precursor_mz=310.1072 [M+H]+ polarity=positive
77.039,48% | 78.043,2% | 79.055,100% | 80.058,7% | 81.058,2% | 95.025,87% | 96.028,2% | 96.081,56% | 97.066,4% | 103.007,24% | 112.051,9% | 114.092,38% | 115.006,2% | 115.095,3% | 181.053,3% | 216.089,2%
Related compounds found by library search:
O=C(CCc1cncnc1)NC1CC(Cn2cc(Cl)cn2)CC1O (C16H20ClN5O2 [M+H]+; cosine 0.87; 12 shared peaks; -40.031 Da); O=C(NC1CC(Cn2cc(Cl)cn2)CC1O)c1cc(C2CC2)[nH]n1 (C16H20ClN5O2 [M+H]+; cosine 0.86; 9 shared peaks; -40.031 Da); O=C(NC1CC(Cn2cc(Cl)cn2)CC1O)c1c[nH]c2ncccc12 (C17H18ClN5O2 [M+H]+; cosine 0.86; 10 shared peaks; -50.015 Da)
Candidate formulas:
C13H16ClN5O2 (+2.2 ppm), C11H15N7O2S (-2.8 ppm), C9H14F3N7S (+5.1 ppm), C7H16F4N5O2P (+7.0 ppm), C10H16FN3O7 (+8.7 ppm); 47 CHNOPSFCl formulas within 10 ppm
Which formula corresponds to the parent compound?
C13H16ClN5O2
Which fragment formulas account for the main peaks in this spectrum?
96.081 C6H10N+; 95.025 C4H3N2O+; 79.055 C6H7+
Please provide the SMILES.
O=C(NC1CC(Cn2cc(Cl)cn2)CC1O)c1cn[nH]c1
MS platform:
Bruker timsTOF Pro 2
Which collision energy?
40 eV
CCS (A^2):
172.2
